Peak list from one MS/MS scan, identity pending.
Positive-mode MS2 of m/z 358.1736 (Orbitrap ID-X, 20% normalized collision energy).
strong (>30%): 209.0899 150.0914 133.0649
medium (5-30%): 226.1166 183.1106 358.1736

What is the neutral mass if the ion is [M+H]+? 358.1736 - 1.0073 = 357.1663 Da.
Formula: C17H22F3N3O2, -0.2 ppm, RDBE 7 (one of 28 candidates at 5 ppm).
Explaining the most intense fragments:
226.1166 C8H15F3N3O+, loss of C9H8O
209.0899 C8H12F3N2O+, loss of C9H11NO
183.1106 C7H14F3N2+, loss of C10H9NO2
150.0914 C9H12NO+, loss of C8H11F3N2O
133.0649 C9H9O+, loss of C8H14F3N3O
Confirmed: O=C(NCC1CCN(CC(F)(F)F)C1)NC1c2ccccc2CC1O (C17H22F3N3O2).
